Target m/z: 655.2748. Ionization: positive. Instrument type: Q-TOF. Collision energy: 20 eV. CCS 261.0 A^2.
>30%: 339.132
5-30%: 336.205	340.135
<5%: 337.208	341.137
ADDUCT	[2M+Na]+
FORMULA	C17H20N2O4
FRAGMENTS	339.132 C17H20N2NaO4+
